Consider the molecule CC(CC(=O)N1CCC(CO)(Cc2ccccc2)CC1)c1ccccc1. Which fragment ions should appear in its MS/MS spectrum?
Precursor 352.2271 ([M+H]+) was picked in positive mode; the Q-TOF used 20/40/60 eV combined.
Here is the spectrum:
30-100% at m/z 352.228 206.154 105.070.
5-30% at m/z 91.055 188.144 77.039 79.055 103.055.
0-5% at m/z 117.070 96.081 129.070.
